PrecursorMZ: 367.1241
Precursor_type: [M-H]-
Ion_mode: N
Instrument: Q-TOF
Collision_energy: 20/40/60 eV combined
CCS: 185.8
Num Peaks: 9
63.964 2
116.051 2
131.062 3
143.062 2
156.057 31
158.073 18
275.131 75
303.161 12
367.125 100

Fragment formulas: 303.161 C19H19N4-; 275.131 C17H15N4-; 158.073 C9H8N3-; 156.057 C9H6N3-. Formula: C19H20N4O2S. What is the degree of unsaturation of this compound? 12. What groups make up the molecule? aniline nitrogen; sulfonamide; benzene ring; pyrimidine. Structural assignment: Cc1ccc2ncnc(NCc3cccc(N4CCCS4(=O)=O)c3)c2c1.
